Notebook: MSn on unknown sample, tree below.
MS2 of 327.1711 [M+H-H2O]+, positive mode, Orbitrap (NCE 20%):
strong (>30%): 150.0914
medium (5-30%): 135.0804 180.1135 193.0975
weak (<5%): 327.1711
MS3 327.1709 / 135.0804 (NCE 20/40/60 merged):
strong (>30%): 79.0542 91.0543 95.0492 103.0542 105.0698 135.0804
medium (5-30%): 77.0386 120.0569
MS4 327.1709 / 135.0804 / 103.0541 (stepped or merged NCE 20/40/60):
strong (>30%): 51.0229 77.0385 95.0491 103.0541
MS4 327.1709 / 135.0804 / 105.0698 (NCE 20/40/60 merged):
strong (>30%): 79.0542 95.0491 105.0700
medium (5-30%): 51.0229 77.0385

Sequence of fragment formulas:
C19H23N2O3+, minus C10H12N2O2 gives C9H11O+, minus CH4O gives C8H7+
C19H23N2O3+, minus C10H12N2O2 gives C9H11O+, minus CH2O gives C8H9+
FORMULA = C19H24N2O4
SMILES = c1ccc(C(C)NC(=O)NCC(O)c2cccc(OC)c2)cc1OC
